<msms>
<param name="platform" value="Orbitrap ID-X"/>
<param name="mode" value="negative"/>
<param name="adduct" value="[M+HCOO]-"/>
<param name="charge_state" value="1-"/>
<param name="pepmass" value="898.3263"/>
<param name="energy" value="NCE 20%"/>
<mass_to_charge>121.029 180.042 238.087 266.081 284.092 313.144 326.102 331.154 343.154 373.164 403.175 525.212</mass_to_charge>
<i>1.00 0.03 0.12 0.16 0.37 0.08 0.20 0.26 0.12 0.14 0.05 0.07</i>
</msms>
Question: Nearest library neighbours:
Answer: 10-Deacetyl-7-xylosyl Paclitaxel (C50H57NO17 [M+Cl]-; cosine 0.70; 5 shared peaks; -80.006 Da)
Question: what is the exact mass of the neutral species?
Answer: 853.3310
Question: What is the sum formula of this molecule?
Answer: C47H51NO14
Question: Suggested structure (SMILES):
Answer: CC(=O)OC1C(=O)C2(C)C(O)CC3OCC3(OC(C)=O)C2C(OC(=O)c2ccccc2)C2(O)CC(OC(=O)C(O)C(NC(=O)c3ccccc3)c3ccccc3)C(C)=C1C2(C)C
Question: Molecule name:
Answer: 7-Epitaxol
